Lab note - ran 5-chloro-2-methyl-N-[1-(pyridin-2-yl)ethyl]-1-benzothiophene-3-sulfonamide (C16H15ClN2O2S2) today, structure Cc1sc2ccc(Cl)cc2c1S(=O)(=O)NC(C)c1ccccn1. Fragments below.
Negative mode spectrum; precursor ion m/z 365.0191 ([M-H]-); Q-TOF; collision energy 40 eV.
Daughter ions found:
244.9487:40; 180.9883:999 (C9H6ClS-); 179.9828:29; 179.9800:75 (C9H5ClS-); 119.0623:548 (C7H7N2-); 78.0350:43 (C5H4N-); 63.9634:93 (O2S-)
Ion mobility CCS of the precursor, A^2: 176.3
